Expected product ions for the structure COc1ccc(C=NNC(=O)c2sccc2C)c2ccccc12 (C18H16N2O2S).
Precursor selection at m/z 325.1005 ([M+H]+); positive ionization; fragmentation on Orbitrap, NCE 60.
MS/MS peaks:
big peaks [>30%]: [169.0522 [C11H7NO+] 125.0053 [C6H5OS+]]
mid-size peaks [5-30%]: [184.0758 [C12H10NO+] 141.0571 [C10H7N+]]
small peaks [<5%]: [112.0213 [C5H6NS+] 99.0260 [C5H7S+] 85.0103 [C4H5S+]]
